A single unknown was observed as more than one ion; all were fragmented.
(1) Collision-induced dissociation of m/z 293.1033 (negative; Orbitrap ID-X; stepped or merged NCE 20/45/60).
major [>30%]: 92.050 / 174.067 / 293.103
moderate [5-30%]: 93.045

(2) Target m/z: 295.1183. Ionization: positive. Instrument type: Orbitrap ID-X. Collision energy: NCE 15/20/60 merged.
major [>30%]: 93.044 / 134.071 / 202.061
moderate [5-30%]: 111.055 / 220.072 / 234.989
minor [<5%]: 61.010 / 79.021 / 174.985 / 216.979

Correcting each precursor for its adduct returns 294.1106 from 293.1033 as [M-H]-; 294.1110 from 295.1183 as [M+H]+.
formula: C16H14N4O2
fragments: from the [M-H]- precursor, 174.067 C9H8N3O-, 92.050 C6H6N-
smiles: c1ccc(-n2[nH]c(C)c(C(=O)Nc3ccccc3)c2=O)nc1
name: DMT1 blocker 1
